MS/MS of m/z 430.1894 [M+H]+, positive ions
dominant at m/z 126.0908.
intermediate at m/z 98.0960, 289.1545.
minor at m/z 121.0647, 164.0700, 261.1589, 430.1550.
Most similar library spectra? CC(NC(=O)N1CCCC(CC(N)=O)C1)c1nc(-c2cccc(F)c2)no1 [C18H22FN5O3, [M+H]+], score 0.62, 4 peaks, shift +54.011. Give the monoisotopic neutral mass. 429.1819. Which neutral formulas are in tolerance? C23H28ClN3O3 (+0.5 ppm), C18H25F2N5O5 (-0.6 ppm), C17H29F2NO9 (+2.5 ppm), C24H23N5O3 (+4.7 ppm), C14H33ClN7O2PS (-5.0 ppm); 62 CHNOPSFCl formulas within 5 ppm. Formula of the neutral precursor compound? C23H28ClN3O3. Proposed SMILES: C(=O)(Nc1ccc(C)c(Cl)c1)N1CCC(C)(C(=O)NCc2cccc(OC)c2)CC1. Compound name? N1-(3-CHLORO-4-METHYLPHENYL)-N4-[(3-METHOXYPHENYL)METHYL]-4-METHYLPIPERIDINE-1,4-DICARBOXAMIDE. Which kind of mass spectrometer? Orbitrap ID-X. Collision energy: NCE 30.
